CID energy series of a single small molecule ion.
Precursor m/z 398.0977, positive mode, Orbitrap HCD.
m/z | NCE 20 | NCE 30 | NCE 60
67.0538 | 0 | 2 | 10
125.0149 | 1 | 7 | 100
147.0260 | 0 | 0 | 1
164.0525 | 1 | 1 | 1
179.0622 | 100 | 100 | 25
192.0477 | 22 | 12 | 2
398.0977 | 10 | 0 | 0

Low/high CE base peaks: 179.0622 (C11H12Cl+) / 125.0149 (C7H6Cl+).
{"adduct": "[M+H-H2O]+", "fragments": "192.0477 C10H10NOS+, 179.0622 C11H12Cl+, 125.0149 C7H6Cl+, 67.0538 C5H7+", "formula": "C22H22ClNO3S", "smiles": "O=C(NCC(O)(c1ccsc1)c1ccco1)C1(c2ccc(Cl)cc2)CCCC1"}
